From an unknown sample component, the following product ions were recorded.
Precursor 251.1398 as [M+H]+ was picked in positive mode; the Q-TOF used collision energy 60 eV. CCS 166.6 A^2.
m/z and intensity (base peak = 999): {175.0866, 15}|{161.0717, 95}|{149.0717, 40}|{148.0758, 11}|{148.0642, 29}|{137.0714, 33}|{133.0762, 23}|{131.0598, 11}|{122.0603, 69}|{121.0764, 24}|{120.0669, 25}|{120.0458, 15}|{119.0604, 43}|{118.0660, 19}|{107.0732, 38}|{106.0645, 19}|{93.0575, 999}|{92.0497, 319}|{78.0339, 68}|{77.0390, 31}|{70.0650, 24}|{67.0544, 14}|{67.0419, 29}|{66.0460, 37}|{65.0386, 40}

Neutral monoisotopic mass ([M+H]+): 251.1398 - 1.0073 = 250.1325 Da
10 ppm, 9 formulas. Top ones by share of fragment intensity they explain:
C13H18N2O3 +3.1 ppm, 97%
C11H15FN6 -6.8 ppm, 84%
C7H19N6O2P +7.2 ppm, 69%
In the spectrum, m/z 161.0717 is attributed to C9H9N2O+ from C13H18N2O3, which C11H15FN6 cannot reproduce.
Top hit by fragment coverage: C13H18N2O3 [+3.1 ppm, RDBE 6]
Assign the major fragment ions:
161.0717 C9H9N2O+, loss of C4H10O2
122.0603 C7H8NO+, loss of C6H11NO2
93.0575 C6H7N+, loss of C7H12NO3
92.0497 C6H6N+, loss of C7H13NO3
78.0339 C5H4N+, loss of C8H15NO3
Fragment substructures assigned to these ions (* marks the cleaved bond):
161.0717 *CC(*)NC(=O)c1cncc(C)c1
122.0603 *C(=O)c1cncc(C)c1
93.0575 *c1cncc(C)c1
92.0497 *c1cncc(C)c1
Taken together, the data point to (2R)-4-methyl-2-[(5-methylpyridin-3-yl)formamido]pentanoic acid (C13H18N2O3; n1cc(C)cc(C(=O)NC(CC(C)C)C(=O)O)c1).
